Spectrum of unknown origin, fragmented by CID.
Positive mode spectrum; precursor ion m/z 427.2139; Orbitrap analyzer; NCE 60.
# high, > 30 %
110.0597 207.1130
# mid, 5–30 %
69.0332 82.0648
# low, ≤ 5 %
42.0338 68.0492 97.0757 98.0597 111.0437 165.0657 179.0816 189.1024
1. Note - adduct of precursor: [M+H]+
2. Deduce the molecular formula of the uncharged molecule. C23H27FN4O3
3. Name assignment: Paliperidone
4. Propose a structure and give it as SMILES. Cc1nc2n(c(=O)c1CCN1CCC(c3noc4cc(F)ccc34)CC1)CCCC2O
